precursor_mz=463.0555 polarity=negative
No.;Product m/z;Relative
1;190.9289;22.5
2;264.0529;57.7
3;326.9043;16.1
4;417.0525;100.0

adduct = [M+HCOO]-
formula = C17H15Cl2F3N4O
name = 4-[3-CHLORO-5-(TRIFLUOROMETHYL)PYRIDIN-2-YL]-N-(3-CHLOROPHENYL)PIPERAZINE-1-CARBOXAMIDE
smiles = O=C(Nc1cccc(Cl)c1)N1CCN(c2ncc(C(F)(F)F)cc2Cl)CC1
instrument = Orbitrap ID-X
collision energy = NCE 15%
